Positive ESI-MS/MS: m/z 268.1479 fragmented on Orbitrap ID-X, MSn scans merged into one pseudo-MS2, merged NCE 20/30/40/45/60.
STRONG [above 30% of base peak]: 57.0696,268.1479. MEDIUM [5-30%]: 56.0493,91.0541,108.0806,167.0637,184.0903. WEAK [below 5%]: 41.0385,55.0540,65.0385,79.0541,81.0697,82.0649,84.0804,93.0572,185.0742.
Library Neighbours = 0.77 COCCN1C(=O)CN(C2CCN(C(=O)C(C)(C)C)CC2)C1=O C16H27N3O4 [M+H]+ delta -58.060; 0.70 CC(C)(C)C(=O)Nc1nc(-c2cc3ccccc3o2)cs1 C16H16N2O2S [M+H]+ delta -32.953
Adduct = [M+H]+
Candidate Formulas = C13H21N3OS (+0.3 ppm), C10H22FN3O2S (-3.9 ppm), C10H19F2N3O3 (+4.4 ppm); 6 CHNOPSFCl formulas within 5 ppm
Formula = C13H21N3OS
Fragments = 184.0903 C8H14N3S+, 167.0637 C8H11N2S+, 84.0804 C5H10N+, 57.0696 C4H9+, 56.0493 C3H6N+
Diagnostic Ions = 84.0804 = tetrahydropyridinium (piperidine type), 57.0696 = butyl cation
Groups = amide; secondary amine; piperidine; thiazole
Smiles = CC(C)(C)C(=O)Nc1ncc(C2CCNCC2)s1
